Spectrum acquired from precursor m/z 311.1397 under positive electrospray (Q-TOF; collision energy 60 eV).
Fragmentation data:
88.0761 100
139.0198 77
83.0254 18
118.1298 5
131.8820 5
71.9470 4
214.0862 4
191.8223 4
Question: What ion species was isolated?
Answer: [M+H-CH3OH]+
Question: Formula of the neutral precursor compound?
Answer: C19H22N2O4
Question: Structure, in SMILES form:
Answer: c1(OC)cccc(C2CC(O)CN2C(=O)c2coc(C3CCC3)n2)c1
